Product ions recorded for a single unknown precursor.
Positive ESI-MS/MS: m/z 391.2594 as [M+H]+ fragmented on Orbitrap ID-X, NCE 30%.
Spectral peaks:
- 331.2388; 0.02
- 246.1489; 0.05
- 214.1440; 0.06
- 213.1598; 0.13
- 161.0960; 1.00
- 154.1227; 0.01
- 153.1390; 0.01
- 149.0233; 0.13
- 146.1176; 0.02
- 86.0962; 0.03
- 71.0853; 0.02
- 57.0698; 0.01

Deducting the [M+H]+ adduct from the precursor gives 391.2594 - 1.0073 = 390.2521 Da.
With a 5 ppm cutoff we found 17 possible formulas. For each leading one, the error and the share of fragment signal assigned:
C22H34N2O4 +0.7 ppm, 100%
C19H35FN2O5 -2.2 ppm, 21%
C16H35N6O3P +3.3 ppm, 21%
C15H31FN8O3 +4.6 ppm, 20%
C22H34N2O4 was retained as the molecular formula: +0.7 ppm, RDBE 7, best fragment agreement.
What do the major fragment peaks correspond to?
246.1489 C15H20NO2+, loss of C7H15NO2
214.1440 C11H20NO3+, loss of C11H15NO
213.1598 C11H21N2O2+, loss of C11H14O2
161.0960 C11H13O+, loss of C11H22N2O3
86.0962 C5H12N+, loss of C17H23NO4; leucine/isoleucine immonium
Fragmentation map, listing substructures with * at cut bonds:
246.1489 *C(=O)CCCNC(=O)c1ccc(C(C)(C)C)cc1
214.1440 *CCCC(=O)NC(CC(C)C)C(=O)OC
161.0960 *C(=O)c1ccc(C(C)(C)C)cc1
86.0962 *NC(*)CC(C)C
Annotation: COC(=O)C(CC(C)C)NC(=O)CCCNC(=O)c1ccc(C(C)(C)C)cc1, C22H34N2O4
